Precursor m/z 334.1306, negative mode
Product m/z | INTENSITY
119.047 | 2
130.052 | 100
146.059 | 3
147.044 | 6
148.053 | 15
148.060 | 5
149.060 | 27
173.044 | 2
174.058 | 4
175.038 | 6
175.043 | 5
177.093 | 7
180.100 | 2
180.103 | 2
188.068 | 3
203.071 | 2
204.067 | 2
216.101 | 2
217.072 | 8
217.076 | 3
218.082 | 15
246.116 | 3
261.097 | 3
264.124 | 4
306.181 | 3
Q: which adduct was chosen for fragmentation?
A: [M-H]-
Q: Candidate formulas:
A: C9H19FN9O2P (-1.4 ppm), C17H21NO6 (+3.0 ppm), C15H26FNO2S2 (-3.1 ppm), C10H18FN7O5 (+7.6 ppm), C13H23FN3O4P (-9.4 ppm); 46 CHNOPSFCl formulas within 10 ppm
Q: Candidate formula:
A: C17H21NO6
Q: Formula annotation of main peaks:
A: 218.082 C12H12NO3-; 177.093 C11H13O2-; 149.060 C9H9O2-; 148.053 C9H8O2-; 130.052 C5H8NO3-
Q: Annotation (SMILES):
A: CCOc1cccc2c1OCC(C(=O)N1CCOC(C(=O)O)C1)C2
Q: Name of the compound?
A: 4-(8-ethoxy-3,4-dihydro-2H-1-benzopyran-3-carbonyl)morpholine-2-carboxylic acid
Q: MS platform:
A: Bruker timsTOF Pro 2
Q: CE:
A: 40 eV
Q: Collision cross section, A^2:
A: 182.7
